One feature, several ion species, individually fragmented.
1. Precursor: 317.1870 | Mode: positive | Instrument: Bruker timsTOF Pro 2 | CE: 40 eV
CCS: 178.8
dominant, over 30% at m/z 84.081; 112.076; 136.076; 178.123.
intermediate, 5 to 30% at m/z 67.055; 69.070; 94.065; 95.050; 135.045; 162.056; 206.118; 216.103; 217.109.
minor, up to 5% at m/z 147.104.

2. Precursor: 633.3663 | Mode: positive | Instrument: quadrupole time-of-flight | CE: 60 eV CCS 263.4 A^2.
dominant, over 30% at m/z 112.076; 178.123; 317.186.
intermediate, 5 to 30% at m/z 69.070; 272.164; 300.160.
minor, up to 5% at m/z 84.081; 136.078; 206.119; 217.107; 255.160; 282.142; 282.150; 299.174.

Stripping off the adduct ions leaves 316.1797 from 317.1870 as [M+H]+, 316.1795 from 633.3663 as [2M+H]+.
FORMULA	C18H24N2O3
FRAGMENTS	from the [2M+H]+ precursor, 317.186 C18H25N2O3+, 300.160 C18H22NO3+, 272.164 C17H22NO2+, 178.123 C11H16NO+, 112.076 C6H10NO+
SMILES	COc1ccc2c(c1)CCCCN2C(=O)C1CCCCC(=O)N1
NAME	7-(7-methoxy-2,3,4,5-tetrahydro-1H-1-benzazepine-1-carbonyl)azepan-2-one
